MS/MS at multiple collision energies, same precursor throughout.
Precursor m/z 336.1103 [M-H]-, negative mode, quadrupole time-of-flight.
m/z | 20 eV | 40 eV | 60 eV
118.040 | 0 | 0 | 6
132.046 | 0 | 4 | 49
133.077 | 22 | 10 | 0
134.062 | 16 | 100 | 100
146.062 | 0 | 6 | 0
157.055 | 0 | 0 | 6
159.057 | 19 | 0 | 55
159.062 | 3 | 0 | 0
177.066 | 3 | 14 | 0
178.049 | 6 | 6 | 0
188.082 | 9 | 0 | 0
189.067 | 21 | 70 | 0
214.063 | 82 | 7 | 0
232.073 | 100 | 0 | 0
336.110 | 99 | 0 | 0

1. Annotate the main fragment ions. 159.057 C9H7N2O-, 134.062 C8H8NO-, 133.077 C8H9N2-, 132.046 C8H6NO-
2. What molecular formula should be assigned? C17H15N5O3
3. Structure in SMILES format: O=C(NCc1nc(-c2ccncc2)no1)c1cc2c([nH]c1=O)CCC2
